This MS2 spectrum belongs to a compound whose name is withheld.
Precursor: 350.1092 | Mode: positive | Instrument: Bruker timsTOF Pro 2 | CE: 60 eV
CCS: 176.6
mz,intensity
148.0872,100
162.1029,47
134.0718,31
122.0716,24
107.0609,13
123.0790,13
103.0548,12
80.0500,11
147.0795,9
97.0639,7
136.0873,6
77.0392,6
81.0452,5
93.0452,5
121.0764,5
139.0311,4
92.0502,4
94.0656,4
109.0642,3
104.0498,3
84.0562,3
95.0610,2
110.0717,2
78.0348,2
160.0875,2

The [M+H]+ assignment implies a neutral mass of 350.1092 - 1.0073 = 349.1019 Da.
Elemental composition C17H20ClN3OS (+1.0 ppm, RDBE 9), picked from 86 formulas within 10 ppm.
Main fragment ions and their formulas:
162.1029 C9H12N3+, loss of C8H9ClOS
148.0872 C8H10N3+, loss of C9H11ClOS
136.0873 C7H10N3+, loss of C10H11ClOS
134.0718 C7H8N3+, loss of C10H13ClOS
122.0716 C6H8N3+, loss of C11H13ClOS
107.0609 C6H7N2+, loss of C11H14ClNOS
103.0548 C8H7+, loss of C9H14ClN3OS
93.0452 C5H5N2+, loss of C12H16ClNOS
77.0392 C6H5+, loss of C11H16ClN3OS; phenyl
Bond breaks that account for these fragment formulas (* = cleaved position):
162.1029 *Cc1nnc(C2CC2)n1C1CC1
148.0872 *c1nnc(C2CC2)n1C1CC1
103.0548 *c1ccc(C(*)C)cc1
77.0392 *c1ccc(*)cc1
The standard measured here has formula C17H20ClN3OS and structure CC(c1ccc(Cl)cc1)S(=O)Cc1nnc(C2CC2)n1C1CC1.
Remember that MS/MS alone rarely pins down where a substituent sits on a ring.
